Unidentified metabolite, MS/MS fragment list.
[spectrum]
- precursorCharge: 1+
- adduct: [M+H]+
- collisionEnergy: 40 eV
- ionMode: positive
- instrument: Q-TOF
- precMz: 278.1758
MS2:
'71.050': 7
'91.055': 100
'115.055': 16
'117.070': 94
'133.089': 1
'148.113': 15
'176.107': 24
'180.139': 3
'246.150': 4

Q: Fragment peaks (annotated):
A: 176.107 C11H14NO+; 148.113 C10H14N+; 117.070 C9H9+; 115.055 C9H7+; 91.055 C7H7+
Q: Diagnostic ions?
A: 91.055 = benzyl/tropylium
Q: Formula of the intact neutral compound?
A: C16H23NO3
Q: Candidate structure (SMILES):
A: COCC(Cc1ccccc1)N(C)C(=O)C1CCCO1
